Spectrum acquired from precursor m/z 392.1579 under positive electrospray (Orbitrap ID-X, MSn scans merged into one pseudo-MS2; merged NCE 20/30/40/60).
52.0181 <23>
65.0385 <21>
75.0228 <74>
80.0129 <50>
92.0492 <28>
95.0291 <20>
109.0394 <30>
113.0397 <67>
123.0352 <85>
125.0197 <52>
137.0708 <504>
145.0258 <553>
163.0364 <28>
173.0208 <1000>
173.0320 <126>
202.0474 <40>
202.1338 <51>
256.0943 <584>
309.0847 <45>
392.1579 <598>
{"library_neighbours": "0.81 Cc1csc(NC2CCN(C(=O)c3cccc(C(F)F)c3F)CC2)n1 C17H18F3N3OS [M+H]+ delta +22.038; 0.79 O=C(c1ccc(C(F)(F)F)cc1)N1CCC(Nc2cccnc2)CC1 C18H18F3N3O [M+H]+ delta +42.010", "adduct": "[M+H]+", "formula": "C20H20F3N3O2", "fragments": "256.0943 C13H13F3NO+; 173.0208 C8H4F3O+; 145.0258 C7H4F3+; 137.0708 C7H9N2O+; 75.0228 C6H3+", "smiles": "O=C(c1cccc(C(F)(F)F)c1)N1CCC(n2nc(C3CC3)ccc2=O)CC1"}
